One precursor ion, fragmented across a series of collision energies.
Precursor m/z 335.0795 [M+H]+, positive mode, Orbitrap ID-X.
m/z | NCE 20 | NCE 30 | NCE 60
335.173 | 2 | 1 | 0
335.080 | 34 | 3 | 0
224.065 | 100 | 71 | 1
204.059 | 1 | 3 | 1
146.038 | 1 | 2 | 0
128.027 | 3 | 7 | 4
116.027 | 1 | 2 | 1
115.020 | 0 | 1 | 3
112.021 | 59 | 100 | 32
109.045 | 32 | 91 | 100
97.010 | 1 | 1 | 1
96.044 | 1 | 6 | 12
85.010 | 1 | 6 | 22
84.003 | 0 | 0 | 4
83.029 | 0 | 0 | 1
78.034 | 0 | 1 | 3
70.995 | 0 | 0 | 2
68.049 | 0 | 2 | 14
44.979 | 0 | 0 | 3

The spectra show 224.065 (C10H11FN3S+) as the strongest signal at low energy, with 109.045 (C7H6F+) taking its place at high energy.
1. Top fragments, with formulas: 224.065 C10H11FN3S+, 112.021 C5H6NS+, 109.045 C7H6F+, 85.010 C4H5S+
2. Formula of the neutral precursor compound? C15H15FN4S2
3. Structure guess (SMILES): Cc1nnc(SCc2ccccc2F)n1NCc1cccs1
